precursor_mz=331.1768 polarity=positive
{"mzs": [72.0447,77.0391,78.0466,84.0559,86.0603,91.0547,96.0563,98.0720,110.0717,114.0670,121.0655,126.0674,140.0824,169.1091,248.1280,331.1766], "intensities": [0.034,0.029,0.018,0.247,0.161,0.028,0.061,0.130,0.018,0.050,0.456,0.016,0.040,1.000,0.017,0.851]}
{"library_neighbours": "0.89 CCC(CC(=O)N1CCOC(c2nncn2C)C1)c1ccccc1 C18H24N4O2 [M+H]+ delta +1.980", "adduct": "[M+H]+", "formula": "C17H22N4O3", "fragments": "169.1091 C7H13N4O+, 121.0655 C8H9O+, 98.0720 C4H8N3+, 86.0603 C4H8NO+, 84.0559 C3H6N3+", "rdbe": "9", "groups": "amide; methoxy; benzene ring; morpholine", "smiles": "n1ncn(C)c1C1CN(C(=O)CCc2ccc(OC)cc2)CCO1", "instrument": "Bruker timsTOF Pro 2", "collision_energy": "stepped 20/40/60 eV", "ccs": "166.7"}
